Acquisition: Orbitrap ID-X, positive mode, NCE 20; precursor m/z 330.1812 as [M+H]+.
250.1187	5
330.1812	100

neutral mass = 329.1739
formula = C18H23N3O3
fragments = 250.1187 C12H16N3O3+
groups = carboxylic acid, amide, pyrrolidine, imidazole
smiles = Cn1cncc1C1CN(C(=O)C2CC3C=CC2CC3)CC1C(=O)O
